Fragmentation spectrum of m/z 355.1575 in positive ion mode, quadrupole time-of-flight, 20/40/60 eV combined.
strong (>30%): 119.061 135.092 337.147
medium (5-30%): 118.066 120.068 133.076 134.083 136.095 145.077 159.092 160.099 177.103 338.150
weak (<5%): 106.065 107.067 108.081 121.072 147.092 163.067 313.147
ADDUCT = [M+H]+
FORMULA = C19H19FN4O2
GROUPS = amide, aniline nitrogen, benzene ring, aryl fluoride
SMILES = CC(=O)N(C)c1ccccc1NCc1nc(-c2ccc(F)c(C)c2)no1
